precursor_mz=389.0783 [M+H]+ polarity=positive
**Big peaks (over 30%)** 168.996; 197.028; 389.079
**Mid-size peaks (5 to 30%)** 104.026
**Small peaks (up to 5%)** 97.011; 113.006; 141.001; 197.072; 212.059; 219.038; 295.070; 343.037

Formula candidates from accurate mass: C16H15F3N2O4S (+1.4 ppm), C14H12N8O4S (+2.1 ppm), C17H16F4N2S2 (+4.9 ppm); 211 CHNOPSFCl formulas within 10 ppm
MolecularFormula: C16H15F3N2O4S
What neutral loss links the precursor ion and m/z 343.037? C2H6O
Q: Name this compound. 2-(ethanesulfonyl)-N-[6-(2,2,2-trifluoroethoxy)pyridin-3-yl]benzamide
Identify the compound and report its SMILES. c1cc(NC(=O)c2ccccc2S(=O)(=O)CC)cnc1OCC(F)(F)F
MS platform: Bruker timsTOF Pro 2
Collision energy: 20/40/60 eV combined
CCS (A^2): 185.6
